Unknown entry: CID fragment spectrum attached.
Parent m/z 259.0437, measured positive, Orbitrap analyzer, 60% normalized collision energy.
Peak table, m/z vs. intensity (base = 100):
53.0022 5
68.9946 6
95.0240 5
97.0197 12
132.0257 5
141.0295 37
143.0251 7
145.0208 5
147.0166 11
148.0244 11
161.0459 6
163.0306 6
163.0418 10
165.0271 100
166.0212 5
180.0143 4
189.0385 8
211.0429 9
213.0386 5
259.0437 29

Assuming [M+H]+, what neutral mass results? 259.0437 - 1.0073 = 258.0364 Da.
16 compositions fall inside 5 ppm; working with C9H5F3N4O2 (-0.1 ppm; RDBE 8).
Here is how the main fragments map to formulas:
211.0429 C8H5F2N4O+, loss of CHFO
161.0459 C7H5N4O+, loss of C2HF3O
148.0244 C5H3F3N2+, loss of C4H3N2O2
147.0166 C5H2F3N2+, loss of C4H4N2O2
68.9946 CF3+, loss of C8H6N4O2
Parts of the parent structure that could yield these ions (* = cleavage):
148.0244 *c1nccc(C(F)(F)F)n1
147.0166 *c1nccc(C(F)(F)F)n1
68.9946 *C(F)(F)F
What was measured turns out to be O=C(O)c1ccn(-c2nccc(C(F)(F)F)n2)n1, i.e. C9H5F3N4O2.
